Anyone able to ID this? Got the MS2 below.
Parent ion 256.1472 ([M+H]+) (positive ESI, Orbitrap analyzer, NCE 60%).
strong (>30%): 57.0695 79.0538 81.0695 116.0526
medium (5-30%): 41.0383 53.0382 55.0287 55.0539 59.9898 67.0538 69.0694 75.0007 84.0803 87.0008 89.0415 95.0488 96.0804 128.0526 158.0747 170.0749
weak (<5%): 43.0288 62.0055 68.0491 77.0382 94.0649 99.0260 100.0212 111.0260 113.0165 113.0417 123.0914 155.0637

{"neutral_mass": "255.1405", "precursor_ion": "C12H22N3OS+", "fragments": "170.0749 C7H12N3S+, 158.0747 C6H12N3S+, 96.0804 C6H10N+, 87.0008 C2H3N2S+, 81.0695 C6H9+, 79.0538 C6H7+, 57.0695 C4H9+, 55.0539 C4H7+", "diagnostic_ions": "57.0695 = butyl cation", "formula": "C12H21N3OS", "groups": "alcohol; aniline nitrogen", "smiles": "CC(C)(C)c1nsc(NCC2(O)CCCC2)n1"}
